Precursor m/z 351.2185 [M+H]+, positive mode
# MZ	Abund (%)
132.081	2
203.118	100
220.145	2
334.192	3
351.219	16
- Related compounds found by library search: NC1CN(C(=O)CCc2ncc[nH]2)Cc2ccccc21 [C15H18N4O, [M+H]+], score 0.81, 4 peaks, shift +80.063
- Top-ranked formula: C21H26N4O
- Top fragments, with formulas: 334.192 C21H24N3O+, 203.118 C12H15N2O+
- Predicted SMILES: CN1CCN(c2ccc(C(=O)Nc3ccc(C4CC4N)cc3)cc2)CC1
- Which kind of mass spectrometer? Orbitrap ID-X
- Energy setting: NCE 20%
